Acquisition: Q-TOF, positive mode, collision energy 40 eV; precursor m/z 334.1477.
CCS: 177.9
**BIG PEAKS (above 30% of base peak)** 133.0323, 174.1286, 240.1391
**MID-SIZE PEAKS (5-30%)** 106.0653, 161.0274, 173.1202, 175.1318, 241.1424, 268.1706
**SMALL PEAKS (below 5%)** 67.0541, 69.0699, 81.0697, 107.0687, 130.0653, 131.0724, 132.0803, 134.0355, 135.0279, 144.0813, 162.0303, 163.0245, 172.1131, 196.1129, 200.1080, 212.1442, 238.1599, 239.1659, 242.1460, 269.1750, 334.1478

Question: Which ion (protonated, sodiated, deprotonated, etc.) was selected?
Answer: [M+H]+
Question: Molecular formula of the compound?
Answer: C18H23NO3S
Question: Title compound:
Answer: 3-(2-{1',2'-dihydrospiro[cyclopentane-1,3'-indol]-1'-yl}-2-oxoethyl)-1lambda6-thiolane-1,1-dione
Question: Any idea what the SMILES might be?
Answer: c1cccc2c1N(C(=O)CC1CCS(=O)(=O)C1)CC21CCCC1
